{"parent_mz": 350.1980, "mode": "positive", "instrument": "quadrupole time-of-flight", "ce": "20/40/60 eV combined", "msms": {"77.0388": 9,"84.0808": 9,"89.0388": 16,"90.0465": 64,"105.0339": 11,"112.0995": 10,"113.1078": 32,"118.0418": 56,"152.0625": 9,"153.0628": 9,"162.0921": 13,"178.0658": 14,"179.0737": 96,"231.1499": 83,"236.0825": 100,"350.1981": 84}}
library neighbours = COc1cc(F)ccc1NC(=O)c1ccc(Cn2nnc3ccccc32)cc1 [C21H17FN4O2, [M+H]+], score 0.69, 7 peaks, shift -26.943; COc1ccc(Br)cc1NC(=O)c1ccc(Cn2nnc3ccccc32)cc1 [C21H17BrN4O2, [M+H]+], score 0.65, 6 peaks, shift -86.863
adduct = [M+H]+
formula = C20H23N5O
fragments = 236.0825 C14H10N3O+; 231.1499 C14H19N2O+; 162.0921 C10H12NO+; 118.0418 C6H4N3+; 113.1078 C6H13N2+; 105.0339 C7H5O+; 90.0465 C7H6+; 89.0388 C7H5+
rdbe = 12
smiles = n1nn(Cc2ccc(C(=O)N3CCN(C)CC3C)cc2)c2ccccc12
